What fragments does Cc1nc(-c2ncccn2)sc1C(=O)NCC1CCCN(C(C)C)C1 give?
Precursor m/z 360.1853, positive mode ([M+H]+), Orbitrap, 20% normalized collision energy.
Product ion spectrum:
short, up to 5%	40.019
medium, 5 to 30%	178.043 [C8H8N3S+],204.023 [C9H6N3OS+]
tall, over 30%	360.185 [C18H26N5OS+]
